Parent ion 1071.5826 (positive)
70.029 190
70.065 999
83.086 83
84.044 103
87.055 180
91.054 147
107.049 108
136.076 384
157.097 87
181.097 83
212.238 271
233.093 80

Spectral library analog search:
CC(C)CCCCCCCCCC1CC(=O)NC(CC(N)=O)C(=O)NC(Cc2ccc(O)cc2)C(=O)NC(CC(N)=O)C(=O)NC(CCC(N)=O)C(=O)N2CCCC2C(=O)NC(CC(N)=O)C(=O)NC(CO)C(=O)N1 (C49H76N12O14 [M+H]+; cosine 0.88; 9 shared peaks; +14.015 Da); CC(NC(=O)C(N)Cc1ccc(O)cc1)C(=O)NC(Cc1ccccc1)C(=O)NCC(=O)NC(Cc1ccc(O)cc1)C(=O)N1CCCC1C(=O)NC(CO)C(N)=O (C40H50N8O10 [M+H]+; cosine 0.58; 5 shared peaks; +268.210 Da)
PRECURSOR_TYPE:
[M+H]+
Neutral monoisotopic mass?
1070.5760
What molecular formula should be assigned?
C50H78N12O14
The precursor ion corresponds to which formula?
C50H79N12O14+
Write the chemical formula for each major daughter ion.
136.076 C8H10NO+, 107.049 C7H7O+, 91.054 C7H7+, 70.065 C4H8N+, 70.029 C3H4NO+
Hallmark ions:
136.076 = tyrosine immonium; 107.049 = hydroxybenzyl; 91.054 = benzyl/tropylium; 70.065 = pyrrolinium (proline/pyrrolidine immonium)
Class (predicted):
Hybrid peptides
Common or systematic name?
Iturin A6
2D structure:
CC(C)CCCCCCCCCCC1CC(=O)NC(CC(N)=O)C(=O)NC(Cc2ccc(O)cc2)C(=O)NC(CC(N)=O)C(=O)NC(CCC(N)=O)C(=O)N2CCCC2C(=O)NC(CC(N)=O)C(=O)NC(CO)C(=O)N1
Where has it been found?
Bacillus amyloliquefaciens
Instrument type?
Orbitrap ID-X
CE:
NCE 60
